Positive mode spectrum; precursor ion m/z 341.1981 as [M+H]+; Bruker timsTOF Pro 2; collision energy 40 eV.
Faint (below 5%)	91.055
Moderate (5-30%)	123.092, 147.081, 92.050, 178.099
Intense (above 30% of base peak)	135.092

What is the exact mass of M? 340.1899. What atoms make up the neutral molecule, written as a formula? C19H24N4O2. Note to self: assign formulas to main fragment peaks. 147.081 C10H11O+, 135.092 C8H11N2+, 123.092 C7H11N2+. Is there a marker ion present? 91.055 = benzyl/tropylium. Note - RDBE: 10. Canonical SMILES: COc1cccc2c1CCC2NC(=O)NCc1cccnc1N(C)C.
